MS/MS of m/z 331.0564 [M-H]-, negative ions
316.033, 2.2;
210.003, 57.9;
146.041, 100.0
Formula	C16H13FN2O3S
Fragments	210.003 C9H5FNO2S-, 146.041 C9H5FN-
Groups	methoxy; aniline nitrogen; sulfonamide; benzene ring; pyridine; aryl fluoride
Smiles	c1cc(F)c2ncccc2c1S(=O)(=O)Nc1ccc(OC)cc1
Instrument	Bruker timsTOF Pro 2
Collision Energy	40 eV
Ccs	172.1
